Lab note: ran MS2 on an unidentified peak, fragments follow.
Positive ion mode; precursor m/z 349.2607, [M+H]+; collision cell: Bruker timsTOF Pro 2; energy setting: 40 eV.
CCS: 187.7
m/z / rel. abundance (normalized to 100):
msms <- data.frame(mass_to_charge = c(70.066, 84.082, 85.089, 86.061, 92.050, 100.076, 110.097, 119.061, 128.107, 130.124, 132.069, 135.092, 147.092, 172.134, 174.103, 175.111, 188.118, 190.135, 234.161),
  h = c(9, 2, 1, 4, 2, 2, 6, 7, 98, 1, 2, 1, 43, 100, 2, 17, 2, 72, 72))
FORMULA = C19H32N4O2
SMILES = Cc1ccncc1N1CCN(CC(O)CN2CC(C)OC(C)C2)CC1
NAME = 1-[(2R,6S)-2,6-dimethylmorpholin-4-yl]-3-[4-(4-methylpyridin-3-yl)piperazin-1-yl]propan-2-ol
